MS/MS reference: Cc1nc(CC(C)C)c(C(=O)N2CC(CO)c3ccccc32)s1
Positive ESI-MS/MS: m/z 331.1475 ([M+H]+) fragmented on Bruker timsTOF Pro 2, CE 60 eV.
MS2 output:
-----
77.0392 / 396 <C6H5+>
79.0550 / 239 <C6H7+>
91.0551 / 160 <C7H7+>
113.0299 / 999 <C5H7NS+>
118.0657 / 626 <C8H8N+>
128.0498 / 320 <C9H6N+>
130.0658 / 253 <C9H8N+>
132.0449 / 269 <C8H6NO+>
-----
Ion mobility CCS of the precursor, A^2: 180.2
